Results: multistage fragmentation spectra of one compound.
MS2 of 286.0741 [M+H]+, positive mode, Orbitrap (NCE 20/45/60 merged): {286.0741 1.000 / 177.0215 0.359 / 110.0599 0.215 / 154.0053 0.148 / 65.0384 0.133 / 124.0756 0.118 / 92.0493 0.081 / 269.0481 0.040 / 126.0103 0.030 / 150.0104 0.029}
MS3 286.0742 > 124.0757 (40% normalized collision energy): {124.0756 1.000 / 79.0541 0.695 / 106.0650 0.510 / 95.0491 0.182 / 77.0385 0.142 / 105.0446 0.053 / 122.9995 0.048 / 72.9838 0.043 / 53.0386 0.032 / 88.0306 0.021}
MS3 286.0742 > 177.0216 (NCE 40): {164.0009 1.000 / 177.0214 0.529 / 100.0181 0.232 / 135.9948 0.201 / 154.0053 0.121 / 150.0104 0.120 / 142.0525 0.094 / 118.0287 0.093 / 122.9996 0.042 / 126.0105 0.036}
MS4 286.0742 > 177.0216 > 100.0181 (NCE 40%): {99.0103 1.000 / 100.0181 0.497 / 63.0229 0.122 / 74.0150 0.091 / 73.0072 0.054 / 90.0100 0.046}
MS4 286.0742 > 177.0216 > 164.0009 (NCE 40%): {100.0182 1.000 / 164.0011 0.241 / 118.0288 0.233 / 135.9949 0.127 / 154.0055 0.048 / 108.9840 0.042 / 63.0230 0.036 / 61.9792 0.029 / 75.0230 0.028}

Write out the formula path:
C15H13ClN3O+ -(C6H7NO)-> C9H6ClN2+
Formula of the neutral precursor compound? C15H12ClN3O
Structural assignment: Cc1ccc(-n2c(C)nc3cc(Cl)ccc3c2=O)nc1
